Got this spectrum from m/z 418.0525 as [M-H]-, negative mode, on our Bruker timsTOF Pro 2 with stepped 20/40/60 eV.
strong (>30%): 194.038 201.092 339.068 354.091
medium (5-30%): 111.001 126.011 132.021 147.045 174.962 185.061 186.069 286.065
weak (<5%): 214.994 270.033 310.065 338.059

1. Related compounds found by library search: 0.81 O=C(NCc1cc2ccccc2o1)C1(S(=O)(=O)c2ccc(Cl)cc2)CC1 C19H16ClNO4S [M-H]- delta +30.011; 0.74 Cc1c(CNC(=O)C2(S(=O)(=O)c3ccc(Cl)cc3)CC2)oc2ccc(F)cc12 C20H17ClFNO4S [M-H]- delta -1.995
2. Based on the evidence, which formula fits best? C20H18ClNO5S
3. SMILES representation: COc1cccc2cc(CNC(=O)C3(S(=O)(=O)c4ccc(Cl)cc4)CC3)oc12
4. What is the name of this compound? 1-(4-chlorobenzenesulfonyl)-N-[(7-methoxy-1-benzofuran-2-yl)methyl]cyclopropane-1-carboxamide
